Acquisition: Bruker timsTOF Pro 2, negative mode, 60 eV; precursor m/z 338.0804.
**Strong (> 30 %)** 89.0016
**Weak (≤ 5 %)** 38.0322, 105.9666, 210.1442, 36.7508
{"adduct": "[M-H]-", "formula": "C16H18ClNO5", "smiles": "O=C(O)CCC1CCCCN1C(=O)c1cc(Cl)c2c(c1)OCO2", "name": "3-[1-(7-chloro-1,3-dioxaindane-5-carbonyl)piperidin-2-yl]propanoic acid"}
